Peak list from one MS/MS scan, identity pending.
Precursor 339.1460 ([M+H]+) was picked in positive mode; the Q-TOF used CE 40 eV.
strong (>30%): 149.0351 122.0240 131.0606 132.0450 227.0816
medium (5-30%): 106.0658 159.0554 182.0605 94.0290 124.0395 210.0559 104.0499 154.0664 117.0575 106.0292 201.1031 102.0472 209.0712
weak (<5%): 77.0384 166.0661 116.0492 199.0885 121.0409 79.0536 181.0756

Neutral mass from [M+H]+: 339.1460 - 1.0073 = 338.1387 Da.
Of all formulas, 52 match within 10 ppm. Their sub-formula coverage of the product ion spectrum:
C11H18N10OS +0.4 ppm, 92%
C18H18N4O3 +2.5 ppm, 100%
C13H19ClN8O +5.0 ppm, 94%
C12H19N8O2P +5.5 ppm, 100%
C11H15FN10O2 +7.0 ppm, 100%
Coverage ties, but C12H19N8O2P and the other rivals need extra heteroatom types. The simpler C18H18N4O3 is right (+2.5 ppm; RDBE 12).
My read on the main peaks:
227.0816 C13H11N2O2+, loss of C5H8N2O
159.0554 C9H7N2O+, loss of C9H12N2O2
149.0351 C7H5N2O2+, loss of C11H14N2O
132.0450 C8H6NO+, loss of C10H13N3O2
131.0606 C8H7N2+, loss of C10H12N2O3
122.0240 C6H4NO2+, loss of C12H15N3O
106.0658 C7H8N+, loss of C11H11N3O3
Fragment-to-structure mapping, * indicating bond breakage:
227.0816 *C(NC(=O)c1ccc(O)nc1)c1ccccc1
159.0554 *c1nc(C(*)c2ccccc2)no1
149.0351 *C(*)NC(=O)c1ccc(O)nc1
132.0450 *C(=O)NC(*)c1ccccc1
Identified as c1cccc(C(NC(=O)c2ccc(O)nc2)c2noc(CCC)n2)c1 (molecular formula C18H18N4O3).
